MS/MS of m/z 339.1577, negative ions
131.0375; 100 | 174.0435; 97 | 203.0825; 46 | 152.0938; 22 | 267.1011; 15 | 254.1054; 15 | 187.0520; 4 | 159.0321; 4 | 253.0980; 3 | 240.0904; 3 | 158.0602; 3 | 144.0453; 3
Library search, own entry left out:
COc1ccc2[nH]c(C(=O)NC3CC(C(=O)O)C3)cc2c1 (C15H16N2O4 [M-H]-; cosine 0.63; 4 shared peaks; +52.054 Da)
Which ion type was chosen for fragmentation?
[M-H]-
Monoisotopic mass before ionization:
340.1648
Candidate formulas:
C17H20N6O2 (+0.6 ppm), C9H21F5N6O2 (+1.1 ppm), C13H25FN2O7 (+1.2 ppm), C12H26FN4O4P (-7.6 ppm), C13H26ClFN4O3 (-8.1 ppm); 45 CHNOPSFCl formulas within 10 ppm
Chemical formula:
C17H20N6O2
For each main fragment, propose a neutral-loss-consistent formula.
267.1011 C13H11N6O-, 203.0825 C11H11N2O2-, 152.0938 C6H10N5-
In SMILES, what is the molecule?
C1CC(c2nnn[nH]2)CN(C(=O)c2cc3ccc(OCC)cc3[nH]2)C1
Instrument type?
Bruker timsTOF Pro 2
CE:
40 eV
Collision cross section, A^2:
185.9
